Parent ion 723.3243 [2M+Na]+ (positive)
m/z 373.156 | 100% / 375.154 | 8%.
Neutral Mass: 350.1664
Formula: C18H26N2O3S
Precursor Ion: C36H52N4NaO6S2+
Instrument: Bruker timsTOF Pro 2
Collision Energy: 40 eV
Ccs: 277.0
